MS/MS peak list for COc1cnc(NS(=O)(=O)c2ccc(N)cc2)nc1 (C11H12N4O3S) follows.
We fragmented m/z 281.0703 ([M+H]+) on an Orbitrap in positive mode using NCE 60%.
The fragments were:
m/z (Th)|Relative|Annotation
65.038|0.38|
80.049|0.08|
82.040|0.04|C3H4N3+
92.049|1.00|C6H6N+
93.057|0.14|C6H7N+
94.065|0.02|C6H8N+
108.044|0.85|
110.035|0.05|C4H4N3O+
110.060|0.21|
111.043|0.08|C4H5N3O+
126.066|0.42|C5H8N3O+
156.012|0.03|C6H6NO2S+
172.075|0.15|
200.070|0.02|
215.094|0.03|
